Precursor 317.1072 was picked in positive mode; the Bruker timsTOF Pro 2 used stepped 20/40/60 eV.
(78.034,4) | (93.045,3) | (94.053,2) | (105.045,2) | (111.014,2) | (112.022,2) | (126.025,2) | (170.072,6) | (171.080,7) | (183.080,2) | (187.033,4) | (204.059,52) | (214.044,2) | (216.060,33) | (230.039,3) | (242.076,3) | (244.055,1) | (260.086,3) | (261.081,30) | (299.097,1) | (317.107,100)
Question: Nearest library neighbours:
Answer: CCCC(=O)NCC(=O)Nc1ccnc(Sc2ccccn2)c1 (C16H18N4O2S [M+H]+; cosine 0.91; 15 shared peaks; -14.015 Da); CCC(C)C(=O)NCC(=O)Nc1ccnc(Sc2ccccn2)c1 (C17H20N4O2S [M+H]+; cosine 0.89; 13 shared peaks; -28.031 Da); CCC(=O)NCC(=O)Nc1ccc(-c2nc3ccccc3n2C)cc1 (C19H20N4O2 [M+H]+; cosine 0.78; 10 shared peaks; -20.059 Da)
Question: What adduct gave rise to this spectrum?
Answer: [M+H]+
Question: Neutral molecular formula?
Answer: C15H16N4O2S
Question: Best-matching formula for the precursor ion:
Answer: C15H17N4O2S+
Question: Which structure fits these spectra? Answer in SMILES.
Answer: CCC(=O)NCC(=O)Nc1ccnc(Sc2ccccn2)c1
Question: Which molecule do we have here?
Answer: N-({[2-(pyridin-2-ylsulfanyl)pyridin-4-yl]carbamoyl}methyl)propanamide
